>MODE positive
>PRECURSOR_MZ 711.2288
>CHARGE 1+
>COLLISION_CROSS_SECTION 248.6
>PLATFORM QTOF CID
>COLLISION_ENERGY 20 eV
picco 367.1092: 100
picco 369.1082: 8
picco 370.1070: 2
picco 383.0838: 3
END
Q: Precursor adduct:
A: [2M+Na]+
Q: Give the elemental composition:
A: C18H20N2O3S
Q: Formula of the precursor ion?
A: C36H40N4NaO6S2+
